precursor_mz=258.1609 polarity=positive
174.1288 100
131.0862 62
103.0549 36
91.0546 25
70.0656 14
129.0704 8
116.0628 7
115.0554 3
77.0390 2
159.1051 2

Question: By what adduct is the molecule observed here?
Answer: [M+H]+
Question: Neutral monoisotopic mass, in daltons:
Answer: 257.1528
Question: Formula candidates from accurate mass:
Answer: C7H21ClFN7 (+2.0 ppm), C15H19N3O (+3.2 ppm), C9H21F2N3O3 (-5.7 ppm), C8H16FN9 (+9.2 ppm); 9 CHNOPSFCl formulas within 10 ppm
Question: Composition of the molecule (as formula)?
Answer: C15H19N3O
Question: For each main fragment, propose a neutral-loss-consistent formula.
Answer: 174.1288 C12H16N+; 131.0862 C10H11+; 129.0704 C10H9+; 116.0628 C9H8+; 103.0549 C8H7+; 91.0546 C7H7+; 70.0656 C4H8N+
Question: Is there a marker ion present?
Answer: 91.0546 = benzyl/tropylium
Question: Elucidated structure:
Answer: Cc1nnc(CN2CCC(c3ccccc3)CC2)o1
Question: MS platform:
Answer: Bruker timsTOF Pro 2
Question: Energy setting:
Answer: 40 eV
Question: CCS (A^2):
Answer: 165.1
